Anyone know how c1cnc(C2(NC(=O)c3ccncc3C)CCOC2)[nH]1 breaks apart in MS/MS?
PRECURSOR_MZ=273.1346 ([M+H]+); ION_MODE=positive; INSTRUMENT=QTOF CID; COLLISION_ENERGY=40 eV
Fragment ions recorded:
**high (>30%)** 109.077 / 137.072
**mid (5-30%)** 81.046 / 92.051 / 95.062 / 107.061 / 108.069 / 109.040 / 119.061 / 120.046
**low (<5%)** 78.035 / 94.066
